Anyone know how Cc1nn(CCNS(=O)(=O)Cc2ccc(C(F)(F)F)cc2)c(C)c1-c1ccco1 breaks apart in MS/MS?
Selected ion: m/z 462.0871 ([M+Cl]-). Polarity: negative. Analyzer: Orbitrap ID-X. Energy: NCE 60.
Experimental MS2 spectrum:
LARGE (> 30 %): 63.9618 [O2S-] / 64.9697 [HO2S-] / 161.0711. MEDIUM (5–30 %): 91.9805 [CH2NO2S-] / 133.0764 [C8H9N2-]. SMALL (≤ 5 %): 78.9727 [HNO2S-] / 79.9566 / 104.9885 [C2H3NO2S-] / 146.0478 / 159.0418 / 238.0146.
